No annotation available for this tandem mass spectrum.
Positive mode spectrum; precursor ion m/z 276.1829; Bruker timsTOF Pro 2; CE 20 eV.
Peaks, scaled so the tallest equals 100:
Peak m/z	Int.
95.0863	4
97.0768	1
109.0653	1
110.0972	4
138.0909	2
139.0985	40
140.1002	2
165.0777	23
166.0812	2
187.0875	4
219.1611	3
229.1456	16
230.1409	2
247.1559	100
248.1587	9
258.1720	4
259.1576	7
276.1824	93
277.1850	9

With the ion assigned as [M+H]+, the free molecule has mass 276.1829 - 1.0073 = 275.1756.
Only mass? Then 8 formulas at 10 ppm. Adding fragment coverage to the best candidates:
C14H21N5O +3.7 ppm, 91%
C14H29NS2 +5.4 ppm, 56%
C13H25NO5 +8.5 ppm, 48%
C14H29NS2 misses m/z 139.0985; C14H21N5O gets it as C6H11N4+.
Fragments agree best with C14H21N5O, which has 7 rings plus double bonds and a +3.7 ppm error.
Assign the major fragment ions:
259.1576 C14H19N4O+, loss of ammonia (H3N)
247.1559 C13H19N4O+, loss of CH3N
229.1456 C13H17N4+, loss of CH5NO
165.0777 C7H9N4O+, loss of C7H13N
139.0985 C6H11N4+, loss of C8H11NO
All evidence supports C14H21N5O with the connectivity O=C(Nc1cc2n(n1)CCNC2)C1NCC12CCCC2.
